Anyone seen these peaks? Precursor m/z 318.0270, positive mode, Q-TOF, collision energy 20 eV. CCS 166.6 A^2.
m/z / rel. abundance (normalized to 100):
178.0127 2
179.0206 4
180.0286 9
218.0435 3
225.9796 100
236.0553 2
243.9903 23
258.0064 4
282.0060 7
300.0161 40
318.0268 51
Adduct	[M+H]+
Formula	C12H12FNO4S2
Name	3-{[4-(4-fluorophenyl)-1,3-thiazol-2-yl]sulfonyl}propane-1,2-diol
Smiles	O=S(=O)(CC(O)CO)c1nc(-c2ccc(F)cc2)cs1
